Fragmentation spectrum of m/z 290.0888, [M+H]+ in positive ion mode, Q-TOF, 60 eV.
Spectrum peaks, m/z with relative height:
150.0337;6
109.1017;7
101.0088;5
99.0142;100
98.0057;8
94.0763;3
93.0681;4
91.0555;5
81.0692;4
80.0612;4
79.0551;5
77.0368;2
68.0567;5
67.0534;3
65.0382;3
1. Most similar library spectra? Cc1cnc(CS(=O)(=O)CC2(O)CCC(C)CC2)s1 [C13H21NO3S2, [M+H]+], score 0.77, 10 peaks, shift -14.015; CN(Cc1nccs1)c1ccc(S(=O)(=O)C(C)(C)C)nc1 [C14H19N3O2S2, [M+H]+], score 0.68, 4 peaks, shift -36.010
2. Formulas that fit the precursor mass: C12H19NO3S2 (+3.1 ppm), C12H11F4N3O (-8.0 ppm), C7H17FN3O6P (-8.2 ppm); 37 CHNOPSFCl formulas within 10 ppm
3. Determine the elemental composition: C12H19NO3S2
4. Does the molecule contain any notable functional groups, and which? sulfone; alcohol; thiazole
5. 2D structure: C1CC(O)(CS(=O)(=O)Cc2nccs2)CCC1C
